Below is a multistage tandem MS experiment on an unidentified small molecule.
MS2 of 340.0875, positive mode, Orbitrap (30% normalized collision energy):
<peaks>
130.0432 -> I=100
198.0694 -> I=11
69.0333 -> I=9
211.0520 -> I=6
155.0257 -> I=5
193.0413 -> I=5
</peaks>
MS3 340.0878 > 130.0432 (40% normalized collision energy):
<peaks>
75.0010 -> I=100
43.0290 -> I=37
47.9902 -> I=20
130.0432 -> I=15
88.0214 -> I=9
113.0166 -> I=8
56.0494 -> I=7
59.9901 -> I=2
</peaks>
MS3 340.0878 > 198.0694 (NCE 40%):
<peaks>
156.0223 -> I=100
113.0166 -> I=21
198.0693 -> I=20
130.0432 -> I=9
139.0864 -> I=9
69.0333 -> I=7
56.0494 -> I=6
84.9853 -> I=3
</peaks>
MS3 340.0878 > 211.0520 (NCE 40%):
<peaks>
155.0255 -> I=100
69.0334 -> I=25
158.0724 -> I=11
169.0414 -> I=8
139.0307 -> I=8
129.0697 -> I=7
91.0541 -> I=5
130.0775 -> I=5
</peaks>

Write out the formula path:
C15H19ClN3O2S+ -(C11H11ClO2)-> C4H8N3S+
C15H19ClN3O2S+ -(C7H7ClO)-> C8H12N3OS+
C15H19ClN3O2S+ -(C4H7N3S)-> C11H12ClO2+
How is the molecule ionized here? [M+H]+
Molecular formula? C15H18ClN3O2S
Write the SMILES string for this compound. CCc1nnc(NC(=O)CCCOc2ccc(Cl)cc2C)s1
